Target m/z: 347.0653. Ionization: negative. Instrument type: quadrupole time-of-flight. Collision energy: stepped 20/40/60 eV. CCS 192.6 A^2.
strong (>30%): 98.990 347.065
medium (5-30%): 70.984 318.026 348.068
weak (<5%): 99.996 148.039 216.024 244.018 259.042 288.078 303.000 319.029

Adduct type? [M-H]-. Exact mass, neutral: 348.0715. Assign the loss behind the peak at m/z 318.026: C2H5. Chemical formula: C15H16N4O2S2. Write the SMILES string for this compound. CCOc1ccc(-c2nc(CSc3nnc[nH]3)cs2)cc1OC.
